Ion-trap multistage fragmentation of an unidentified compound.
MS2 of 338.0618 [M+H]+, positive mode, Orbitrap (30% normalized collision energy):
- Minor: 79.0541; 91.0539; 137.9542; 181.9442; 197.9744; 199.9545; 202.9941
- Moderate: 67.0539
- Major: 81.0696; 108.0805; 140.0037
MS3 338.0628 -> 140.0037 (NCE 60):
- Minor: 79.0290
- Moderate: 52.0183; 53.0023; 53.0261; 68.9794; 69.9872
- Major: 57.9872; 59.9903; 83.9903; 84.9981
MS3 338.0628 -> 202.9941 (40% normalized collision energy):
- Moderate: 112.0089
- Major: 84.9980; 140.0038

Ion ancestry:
C14H16N3O3S2+ -(C8H9NO)-> C6H7N2O2S2+
What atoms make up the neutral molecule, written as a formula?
C14H15N3O3S2
Give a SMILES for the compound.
CS(=O)(=O)c1sccc1-c1noc(C2(C#N)CCCCC2)n1
Q: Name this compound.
1-[3-(2-methanesulfonylthiophen-3-yl)-1,2,4-oxadiazol-5-yl]cyclohexane-1-carbonitrile
